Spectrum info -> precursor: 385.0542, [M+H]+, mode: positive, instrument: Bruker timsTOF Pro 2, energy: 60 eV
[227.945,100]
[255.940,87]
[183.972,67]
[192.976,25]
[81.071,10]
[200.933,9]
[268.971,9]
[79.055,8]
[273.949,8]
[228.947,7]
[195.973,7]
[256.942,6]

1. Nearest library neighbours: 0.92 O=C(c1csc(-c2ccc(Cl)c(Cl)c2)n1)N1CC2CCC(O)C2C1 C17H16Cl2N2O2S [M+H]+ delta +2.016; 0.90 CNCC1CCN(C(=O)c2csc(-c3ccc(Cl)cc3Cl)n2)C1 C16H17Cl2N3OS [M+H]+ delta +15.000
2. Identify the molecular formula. C17H18Cl2N2O2S
3. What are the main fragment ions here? 268.971 C11H7Cl2N2S+; 255.940 C10H4Cl2NOS+; 227.945 C9H4Cl2NS+; 192.976 C9H4ClNS+; 81.071 C6H9+; 79.055 C6H7+
4. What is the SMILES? OC1(CN(C)C(=O)c2csc(-c3ccc(Cl)c(Cl)c3)n2)CCCC1
